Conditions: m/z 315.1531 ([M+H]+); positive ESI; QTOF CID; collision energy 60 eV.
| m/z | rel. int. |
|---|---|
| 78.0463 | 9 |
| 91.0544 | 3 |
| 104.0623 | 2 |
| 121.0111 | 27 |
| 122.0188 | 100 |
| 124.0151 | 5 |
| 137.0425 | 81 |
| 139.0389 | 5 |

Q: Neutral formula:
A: C18H22N2OS
Q: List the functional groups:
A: amide; primary amine; thioether; benzene ring
Q: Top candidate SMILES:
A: CSc1ccc(CN(C)C(=O)C(CN)c2ccccc2)cc1
